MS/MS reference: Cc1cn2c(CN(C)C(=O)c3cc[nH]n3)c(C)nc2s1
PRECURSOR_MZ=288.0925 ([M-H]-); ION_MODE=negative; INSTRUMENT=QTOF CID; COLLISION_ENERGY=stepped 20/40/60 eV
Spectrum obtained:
>30%: 124.0518,288.0920
5-30%: 67.0307,112.0093,113.0188
<5%: 122.0715,163.0324,194.0742
